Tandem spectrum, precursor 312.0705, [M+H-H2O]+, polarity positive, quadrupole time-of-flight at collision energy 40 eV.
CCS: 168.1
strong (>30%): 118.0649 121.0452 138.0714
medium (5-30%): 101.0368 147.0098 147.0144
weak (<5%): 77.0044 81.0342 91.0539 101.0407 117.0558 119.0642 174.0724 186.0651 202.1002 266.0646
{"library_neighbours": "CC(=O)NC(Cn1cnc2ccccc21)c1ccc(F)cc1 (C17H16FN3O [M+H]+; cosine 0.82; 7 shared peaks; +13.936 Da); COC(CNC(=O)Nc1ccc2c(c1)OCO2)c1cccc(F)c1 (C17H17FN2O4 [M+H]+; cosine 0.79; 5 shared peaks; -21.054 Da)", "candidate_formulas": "C14H16FNO5S (+1.4 ppm), C14H19NO4S2 (-5.4 ppm), C20H12ClN3 (+5.5 ppm), C12H13ClF5N3 (+6.0 ppm); 71 CHNOPSFCl formulas within 10 ppm", "formula": "C14H16FNO5S", "fragments": "138.0714 C8H9FN+, 121.0452 C8H6F+, 118.0649 C8H8N+", "smiles": "O=C(O)C(CNC(=O)C1CCCS1(=O)=O)c1ccc(F)cc1"}
